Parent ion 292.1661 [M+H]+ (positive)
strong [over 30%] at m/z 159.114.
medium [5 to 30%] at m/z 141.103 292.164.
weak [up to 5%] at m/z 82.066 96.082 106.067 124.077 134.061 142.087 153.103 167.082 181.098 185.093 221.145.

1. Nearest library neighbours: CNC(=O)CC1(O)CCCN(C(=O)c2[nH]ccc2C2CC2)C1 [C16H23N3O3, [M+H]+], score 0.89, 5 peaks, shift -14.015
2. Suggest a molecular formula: C15H21N3O3
3. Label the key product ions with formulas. 159.114 C7H15N2O2+; 153.103 C8H13N2O+; 141.103 C7H13N2O+; 134.061 C8H8NO+; 96.082 C6H10N+
4. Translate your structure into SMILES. NC(=O)CC1(O)CCCN(C(=O)c2[nH]ccc2C2CC2)C1
5. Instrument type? Bruker timsTOF Pro 2
6. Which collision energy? 20 eV
7. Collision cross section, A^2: 165.8
